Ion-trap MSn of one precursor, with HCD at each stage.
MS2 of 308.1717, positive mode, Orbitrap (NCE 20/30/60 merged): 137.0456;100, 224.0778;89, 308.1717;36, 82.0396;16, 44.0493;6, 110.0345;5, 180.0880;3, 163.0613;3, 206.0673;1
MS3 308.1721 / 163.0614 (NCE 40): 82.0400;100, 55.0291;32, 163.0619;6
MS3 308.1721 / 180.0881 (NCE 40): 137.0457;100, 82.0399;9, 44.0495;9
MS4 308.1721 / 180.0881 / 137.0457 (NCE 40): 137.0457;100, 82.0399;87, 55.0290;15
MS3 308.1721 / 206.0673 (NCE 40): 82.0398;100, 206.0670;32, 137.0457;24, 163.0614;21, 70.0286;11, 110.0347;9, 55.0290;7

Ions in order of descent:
C14H22N5O3+, minus C7H15NO2 gives C7H7N4O+
C14H22N5O3+, minus C7H12O2 gives C7H10N5O+, minus C2H5N gives C5H5N4O+
C14H22N5O3+, minus C6H14O gives C8H8N5O2+
{"adduct": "[M+H]+", "formula": "C14H21N5O3", "smiles": "CC(C)CC(C)OC(=O)NC(C)c1nnc2c(=O)[nH]ccn12"}
